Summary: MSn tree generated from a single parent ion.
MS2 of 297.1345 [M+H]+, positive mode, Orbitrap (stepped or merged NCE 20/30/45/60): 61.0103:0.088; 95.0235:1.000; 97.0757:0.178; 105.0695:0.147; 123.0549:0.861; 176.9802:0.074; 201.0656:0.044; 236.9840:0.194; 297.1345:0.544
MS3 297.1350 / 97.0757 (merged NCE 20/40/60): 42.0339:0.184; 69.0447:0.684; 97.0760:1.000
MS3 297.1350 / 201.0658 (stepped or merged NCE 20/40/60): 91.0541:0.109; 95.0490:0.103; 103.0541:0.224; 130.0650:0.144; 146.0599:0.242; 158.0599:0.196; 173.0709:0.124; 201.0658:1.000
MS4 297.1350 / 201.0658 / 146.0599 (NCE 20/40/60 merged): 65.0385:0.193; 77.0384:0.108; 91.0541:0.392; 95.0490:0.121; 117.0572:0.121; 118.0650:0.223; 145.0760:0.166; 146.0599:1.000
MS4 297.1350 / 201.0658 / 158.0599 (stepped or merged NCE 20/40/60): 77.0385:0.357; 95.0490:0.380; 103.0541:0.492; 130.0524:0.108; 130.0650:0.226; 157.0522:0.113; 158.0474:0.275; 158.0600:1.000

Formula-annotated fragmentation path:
C16H17N4O2+, minus C11H8N2O2 gives C5H9N2+
C16H17N4O2+, minus C5H8N2 gives C11H9N2O2+, minus C2HNO gives C9H8NO+
C16H17N4O2+, minus C5H8N2 gives C11H9N2O2+, minus CHNO gives C10H8NO+
{"formula": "C16H16N4O2", "smiles": "CCn1cc(C(=O)Nc2cc(-c3ncco3)ccc2C)cn1"}
